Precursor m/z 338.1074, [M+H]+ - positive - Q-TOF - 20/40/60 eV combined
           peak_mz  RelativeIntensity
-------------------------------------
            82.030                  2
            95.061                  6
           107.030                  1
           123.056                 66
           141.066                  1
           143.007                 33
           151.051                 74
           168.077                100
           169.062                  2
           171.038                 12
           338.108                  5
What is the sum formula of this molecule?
C16H17ClFN3O2
functional_groups:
amide, benzene ring, aryl fluoride, aryl chloride
Assigned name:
N-[2-(3-chloro-2-fluorophenyl)propan-2-yl]-5,6-dimethyl-3-oxo-3,4-dihydropyrazine-2-carboxamide
Give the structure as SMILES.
Cc1nc(C(=O)NC(C)(C)c2cccc(Cl)c2F)c(=O)[nH]c1C
